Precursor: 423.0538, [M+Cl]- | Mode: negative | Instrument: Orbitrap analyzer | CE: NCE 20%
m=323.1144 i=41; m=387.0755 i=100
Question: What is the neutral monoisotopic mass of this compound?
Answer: 388.0841
Question: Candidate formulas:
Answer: C18H22Cl2O5 (-0.1 ppm), C14H18Cl2F4N4 (-0.2 ppm), C17H16N4O5S (+0.7 ppm), C8H21ClF3N6O2PS (+4.9 ppm); 96 CHNOPSFCl formulas within 5 ppm
Question: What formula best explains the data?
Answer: C17H16N4O5S
Question: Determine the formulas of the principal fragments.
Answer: 387.0755 C17H15N4O5S-
Question: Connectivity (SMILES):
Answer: Cn1c(=O)c2c(nc(S(C)(=O)=O)n2C)n(CC#Cc2cccc(O)c2)c1=O
